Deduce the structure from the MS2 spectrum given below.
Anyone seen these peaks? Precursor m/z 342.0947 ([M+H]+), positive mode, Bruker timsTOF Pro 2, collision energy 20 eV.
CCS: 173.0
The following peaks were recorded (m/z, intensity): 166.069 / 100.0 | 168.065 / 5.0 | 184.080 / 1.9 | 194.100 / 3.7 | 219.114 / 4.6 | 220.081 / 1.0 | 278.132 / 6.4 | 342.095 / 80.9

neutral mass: 341.0868
precursor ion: C14H20N3O3S2+
fragments: 166.069 C9H12NS+
formula: C14H19N3O3S2
rdbe: 7
groups: thiazole
smiles: Cc1noc(C(C)S(=O)(=O)Cc2csc(C3CCCC3)n2)n1
name: 5-{1-[(2-cyclopentyl-1,3-thiazol-4-yl)methanesulfonyl]ethyl}-3-methyl-1,2,4-oxadiazole
